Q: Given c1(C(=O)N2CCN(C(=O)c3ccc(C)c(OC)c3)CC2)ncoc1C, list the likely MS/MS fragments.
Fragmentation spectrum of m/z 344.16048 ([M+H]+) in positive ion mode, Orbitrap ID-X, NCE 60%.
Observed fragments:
53.03840 2
65.03835 4
91.05389 100
93.06959 7
95.04880 27
103.05386 2
105.04442 5
106.04102 9
109.06445 32
119.06007 6
128.03389 3
139.07503 72
149.05939 96
149.07108 18
